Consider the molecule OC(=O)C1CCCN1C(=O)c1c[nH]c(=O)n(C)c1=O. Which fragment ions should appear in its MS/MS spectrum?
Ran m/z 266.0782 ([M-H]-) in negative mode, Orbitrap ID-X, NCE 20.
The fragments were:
41.9980 75
114.0554 212
125.0350 455
179.0818 30
222.0875 510
248.0668 40
266.0772 999
